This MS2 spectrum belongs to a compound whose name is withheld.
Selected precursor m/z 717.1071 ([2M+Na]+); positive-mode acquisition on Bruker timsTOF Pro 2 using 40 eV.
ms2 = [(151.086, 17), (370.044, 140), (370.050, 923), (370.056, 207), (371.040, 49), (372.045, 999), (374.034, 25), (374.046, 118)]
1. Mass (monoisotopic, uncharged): 347.0604
2. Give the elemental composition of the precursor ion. C28H32Cl4F2N6NaO4+
3. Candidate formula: C14H16Cl2FN3O2
4. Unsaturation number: 7
5. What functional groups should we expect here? amide, aniline nitrogen, benzene ring, pyrrolidine, aryl fluoride, aryl chloride
6. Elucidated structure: O=C(CNc1c(F)cc(Cl)cc1Cl)NCC(=O)N1CCCC1
7. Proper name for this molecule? 2-[(2,4-dichloro-6-fluorophenyl)amino]-N-[2-oxo-2-(pyrrolidin-1-yl)ethyl]acetamide
